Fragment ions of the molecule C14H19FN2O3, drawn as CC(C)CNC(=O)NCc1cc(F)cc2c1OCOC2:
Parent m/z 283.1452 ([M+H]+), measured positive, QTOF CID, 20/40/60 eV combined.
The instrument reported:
[253.1375,173]
[253.1278,31]
[155.0766,25]
[154.0672,512]
[137.0391,777]
[109.0453,999]
[84.0448,24]
[83.0297,123]
